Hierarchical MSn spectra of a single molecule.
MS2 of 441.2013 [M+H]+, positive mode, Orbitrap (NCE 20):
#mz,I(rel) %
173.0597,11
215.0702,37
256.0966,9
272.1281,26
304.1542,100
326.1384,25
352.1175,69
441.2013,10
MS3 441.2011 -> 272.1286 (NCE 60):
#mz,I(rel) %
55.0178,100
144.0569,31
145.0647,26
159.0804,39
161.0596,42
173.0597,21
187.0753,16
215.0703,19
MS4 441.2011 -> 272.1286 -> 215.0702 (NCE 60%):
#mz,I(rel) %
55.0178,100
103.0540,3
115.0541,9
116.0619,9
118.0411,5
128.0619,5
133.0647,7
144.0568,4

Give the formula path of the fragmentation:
C24H29N2O6+ -(C8H11NO3)-> C16H18NO3+ -(C3H7N)-> C13H11O3+
1. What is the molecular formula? C24H28N2O6
2. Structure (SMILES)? COCCCNC(=O)C1CCC(=O)N(c2ccc3c(c2)OCO3)C1c1ccc(OC)cc1
3. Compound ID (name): 1-(2H-1,3-BENZODIOXOL-5-YL)-2-(4-METHOXYPHENYL)-N-(3-METHOXYPROPYL)-6-OXOPIPERIDINE-3-CARBOXAMIDE
